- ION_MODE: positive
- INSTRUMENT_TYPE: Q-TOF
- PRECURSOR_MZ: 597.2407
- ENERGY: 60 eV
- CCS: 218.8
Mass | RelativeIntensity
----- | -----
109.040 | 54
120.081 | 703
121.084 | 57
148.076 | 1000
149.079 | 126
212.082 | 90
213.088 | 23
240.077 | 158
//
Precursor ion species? [2M+H]+. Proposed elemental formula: C14H14N6O2. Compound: N-methyl-4-({7-methyl-4-oxo-3H,4H,7H-pyrazolo[3,4-d][1,2,3]triazin-3-yl}methyl)benzamide. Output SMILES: c1cc(C(=O)NC)ccc1Cn1nnc2c(cnn2C)c1=O.
